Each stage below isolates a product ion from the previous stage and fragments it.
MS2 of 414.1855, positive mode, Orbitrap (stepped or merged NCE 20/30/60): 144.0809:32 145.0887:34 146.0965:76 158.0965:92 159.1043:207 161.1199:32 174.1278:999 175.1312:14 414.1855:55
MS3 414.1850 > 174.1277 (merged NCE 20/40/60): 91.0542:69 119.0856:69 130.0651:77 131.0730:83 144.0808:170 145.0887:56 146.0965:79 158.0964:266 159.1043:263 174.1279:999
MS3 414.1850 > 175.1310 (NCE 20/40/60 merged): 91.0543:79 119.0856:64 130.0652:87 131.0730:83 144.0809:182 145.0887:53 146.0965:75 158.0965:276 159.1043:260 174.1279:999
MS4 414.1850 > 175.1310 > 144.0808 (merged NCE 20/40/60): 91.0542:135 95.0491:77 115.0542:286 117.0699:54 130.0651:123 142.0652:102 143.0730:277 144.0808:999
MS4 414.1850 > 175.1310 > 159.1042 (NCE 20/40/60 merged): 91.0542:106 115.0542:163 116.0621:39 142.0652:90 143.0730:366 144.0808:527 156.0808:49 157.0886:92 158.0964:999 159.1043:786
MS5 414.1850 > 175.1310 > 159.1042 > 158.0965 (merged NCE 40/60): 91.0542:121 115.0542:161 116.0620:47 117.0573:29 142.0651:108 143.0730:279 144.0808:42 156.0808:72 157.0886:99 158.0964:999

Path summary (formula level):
C22H28N3O3S+ -(C10H12N2O3S)-> C12H16N+
- Which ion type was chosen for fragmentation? [M+H]+
- Which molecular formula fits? C22H27N3O3S
- Proposed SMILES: Cc1cc(C)c2c(c1)N(CC(=O)N1c3ccc(S(N)(=O)=O)cc3CC1C)CCC2
